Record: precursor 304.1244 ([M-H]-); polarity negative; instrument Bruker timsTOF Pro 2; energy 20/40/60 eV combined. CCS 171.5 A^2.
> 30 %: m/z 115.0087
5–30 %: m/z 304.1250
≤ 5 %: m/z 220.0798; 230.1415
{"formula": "C14H19N5OS", "precursor_ion": "C14H18N5OS-", "smiles": "CCC(C)c1ccccc1NC(=O)CSc1nnnn1C"}
